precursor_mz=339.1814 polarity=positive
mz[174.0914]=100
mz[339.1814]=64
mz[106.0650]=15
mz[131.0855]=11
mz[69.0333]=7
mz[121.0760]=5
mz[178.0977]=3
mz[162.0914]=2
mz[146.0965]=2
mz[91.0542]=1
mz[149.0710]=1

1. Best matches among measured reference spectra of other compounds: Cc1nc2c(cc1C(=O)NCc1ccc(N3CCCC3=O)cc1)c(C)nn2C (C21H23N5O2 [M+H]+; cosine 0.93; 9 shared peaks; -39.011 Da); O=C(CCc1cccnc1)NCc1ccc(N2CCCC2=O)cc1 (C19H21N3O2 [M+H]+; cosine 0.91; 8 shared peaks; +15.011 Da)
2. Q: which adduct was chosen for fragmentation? [M+H]+
3. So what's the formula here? C19H22N4O2
4. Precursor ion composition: C19H23N4O2+
5. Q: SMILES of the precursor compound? O=C(NCc1ccc(N2CCCC2=O)cc1)C1CCn2cncc2C1
6. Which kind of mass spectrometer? Orbitrap ID-X
7. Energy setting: stepped or merged NCE 20/45/60
